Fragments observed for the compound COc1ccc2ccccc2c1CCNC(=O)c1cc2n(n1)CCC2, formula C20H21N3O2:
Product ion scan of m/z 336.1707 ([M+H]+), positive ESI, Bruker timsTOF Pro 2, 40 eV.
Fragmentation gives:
Ion m/z	Intensity %	Annotation
115.0544	3	C9H7+
129.0705	8	C10H9+
135.0561	100	C7H7N2O+
152.0626	4	C12H8+
153.0704	36	C12H9+
154.0781	28	C12H10+
155.0863	53	C12H11+
156.0574	4
157.0652	5	C11H9O+
169.0654	9	C12H9O+
170.0730	78
185.0967	100	C13H13O+
